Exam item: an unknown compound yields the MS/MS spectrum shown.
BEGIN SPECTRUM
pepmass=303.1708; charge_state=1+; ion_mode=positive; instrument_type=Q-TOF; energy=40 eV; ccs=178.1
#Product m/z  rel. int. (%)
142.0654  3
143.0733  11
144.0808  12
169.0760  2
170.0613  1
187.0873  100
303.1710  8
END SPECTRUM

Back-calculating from [M+H]+, 303.1708 - 1.0073 yields a neutral mass of 302.1635 Da.
Of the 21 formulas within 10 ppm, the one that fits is C17H22N2O3 (+1.6 ppm, RDBE 8).
Consistent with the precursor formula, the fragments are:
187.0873 C11H11N2O+, loss of C6H12O2
144.0808 C10H10N+, loss of C7H13NO3
143.0733 C10H9N+, loss of C7H14NO3
142.0654 C10H8N+, loss of C7H15NO3
Substructure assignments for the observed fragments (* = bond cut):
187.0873 *NC(=O)c1ccc2nc(C)ccc2c1
144.0808 *c1ccc2nc(C)ccc2c1
143.0733 *c1ccc2nc(C)ccc2c1
142.0654 *c1ccc2nc(C)ccc2c1
In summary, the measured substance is c1cc(C(=O)NC(C)(CCO)COC)cc2ccc(C)nc12, of composition C17H22N2O3.
